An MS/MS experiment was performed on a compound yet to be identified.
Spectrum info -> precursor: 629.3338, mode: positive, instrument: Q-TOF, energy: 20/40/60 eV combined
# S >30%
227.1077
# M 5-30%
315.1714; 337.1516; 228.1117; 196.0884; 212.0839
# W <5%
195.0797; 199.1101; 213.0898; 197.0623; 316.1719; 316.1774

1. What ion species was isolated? [2M+H]+
2. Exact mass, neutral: 314.1630
3. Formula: C18H22N2O3
4. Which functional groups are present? amide; methoxy; secondary amine; benzene ring
5. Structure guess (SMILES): CNCC(=O)NC(c1cccc(OC)c1)c1cccc(OC)c1
